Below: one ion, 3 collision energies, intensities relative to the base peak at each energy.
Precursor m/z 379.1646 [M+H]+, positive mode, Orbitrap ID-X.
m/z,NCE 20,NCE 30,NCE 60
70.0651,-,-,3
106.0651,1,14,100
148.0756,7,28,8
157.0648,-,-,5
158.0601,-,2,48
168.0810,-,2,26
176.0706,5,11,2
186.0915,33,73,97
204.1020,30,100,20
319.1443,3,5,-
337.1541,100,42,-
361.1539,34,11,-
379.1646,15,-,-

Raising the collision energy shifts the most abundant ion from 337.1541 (C20H21N2O3+) to 106.0651 (C7H8N+).
Anyone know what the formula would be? C22H22N2O4. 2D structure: CC(=O)Nc1ccc(CC(=O)N2CCCC3(C2)OC(=O)c2ccccc23)cc1.
